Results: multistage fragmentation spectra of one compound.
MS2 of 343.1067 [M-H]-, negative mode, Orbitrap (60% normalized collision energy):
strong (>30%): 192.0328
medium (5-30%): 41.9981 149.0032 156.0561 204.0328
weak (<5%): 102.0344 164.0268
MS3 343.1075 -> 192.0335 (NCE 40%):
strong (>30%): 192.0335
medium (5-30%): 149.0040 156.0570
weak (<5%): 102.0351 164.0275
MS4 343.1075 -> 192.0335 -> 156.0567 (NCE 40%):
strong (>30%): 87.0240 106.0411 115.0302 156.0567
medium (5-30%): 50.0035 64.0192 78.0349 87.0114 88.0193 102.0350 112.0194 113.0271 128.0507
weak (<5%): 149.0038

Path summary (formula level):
C16H16ClN6O- -(C7H9N3O)-> C9H7ClN3- -(ClH)-> C9H6N3-
1. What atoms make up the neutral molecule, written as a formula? C16H17ClN6O
2. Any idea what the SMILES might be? c1cc(-c2n[nH]c(CCNC(=O)c3cn(C)nc3C)n2)ccc1Cl
